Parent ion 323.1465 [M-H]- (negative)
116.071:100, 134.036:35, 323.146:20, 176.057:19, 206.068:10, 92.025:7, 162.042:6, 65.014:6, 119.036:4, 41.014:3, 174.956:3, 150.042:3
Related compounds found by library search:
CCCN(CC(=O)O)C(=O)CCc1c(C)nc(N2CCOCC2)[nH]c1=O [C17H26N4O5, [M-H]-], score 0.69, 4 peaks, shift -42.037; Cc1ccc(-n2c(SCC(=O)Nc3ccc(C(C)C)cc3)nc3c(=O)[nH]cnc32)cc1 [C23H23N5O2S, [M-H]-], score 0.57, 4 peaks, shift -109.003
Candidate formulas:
C13H20N6O4 (-2.6 ppm), C21H24OS (-3.1 ppm), C12H23F2N4O2P (+3.4 ppm), C15H29ClO3S (+3.6 ppm); 19 CHNOPSFCl formulas within 5 ppm
Based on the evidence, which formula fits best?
C13H20N6O4
Output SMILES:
CC(C)C(N)C(=O)OCCOCn1cnc2c(=O)nc(N)[nH]c21
So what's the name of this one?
Valacyclovir
Instrument:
Orbitrap ID-X, MSn scans merged into one pseudo-MS2
Energy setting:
NCE 20/30/40/60 merged
